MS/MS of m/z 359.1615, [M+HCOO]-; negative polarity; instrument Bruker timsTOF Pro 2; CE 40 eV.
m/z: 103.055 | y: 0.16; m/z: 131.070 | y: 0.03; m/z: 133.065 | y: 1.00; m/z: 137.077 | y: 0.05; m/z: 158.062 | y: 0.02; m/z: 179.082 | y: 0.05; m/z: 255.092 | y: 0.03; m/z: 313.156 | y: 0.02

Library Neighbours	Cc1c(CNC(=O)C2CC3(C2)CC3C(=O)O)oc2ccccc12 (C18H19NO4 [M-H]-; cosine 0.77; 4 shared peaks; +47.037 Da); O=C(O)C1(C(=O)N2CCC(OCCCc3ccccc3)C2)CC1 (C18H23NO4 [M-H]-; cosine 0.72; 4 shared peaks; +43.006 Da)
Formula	C18H22N2O3
Precursor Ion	C19H23N2O5-
Fragments	179.082 C9H11N2O2-, 133.065 C9H9O-, 103.055 C8H7-
Groups	amide, lactam, benzene ring
Name	rac-N-[(3aR,7aS)-2-oxo-octahydro-1H-indol-3a-yl]-2-(1,3-dihydro-2-benzofuran-5-yl)acetamide
Smiles	C(C(=O)NC12CCCCC1NC(=O)C2)c1ccc2c(c1)COC2
